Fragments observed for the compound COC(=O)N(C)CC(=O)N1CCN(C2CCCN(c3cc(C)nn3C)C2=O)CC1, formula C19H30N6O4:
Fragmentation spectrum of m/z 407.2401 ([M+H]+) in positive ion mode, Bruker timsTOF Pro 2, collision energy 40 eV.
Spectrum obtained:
375.2148 2 C18H27N6O3+
290.1979 2 C15H24N5O+
278.1985 6 C14H24N5O+
268.1665 24 C13H22N3O3+
164.1189 100 C9H14N3+
141.0667 5 C6H9N2O2+
130.0507 4 C5H8NO3+
102.0556 59 C4H8NO2+
Collision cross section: 199.0
